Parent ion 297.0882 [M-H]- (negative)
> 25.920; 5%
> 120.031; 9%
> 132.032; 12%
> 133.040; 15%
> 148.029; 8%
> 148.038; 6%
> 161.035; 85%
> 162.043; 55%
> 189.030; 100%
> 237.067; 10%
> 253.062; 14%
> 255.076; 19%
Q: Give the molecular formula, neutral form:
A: C16H14N2O4
Q: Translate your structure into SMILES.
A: C1(=O)COc2cc(NC(=O)c3ccccc3OC)ccc2N1
Q: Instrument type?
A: Bruker timsTOF Pro 2
Q: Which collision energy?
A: 40 eV
Q: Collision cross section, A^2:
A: 171.9
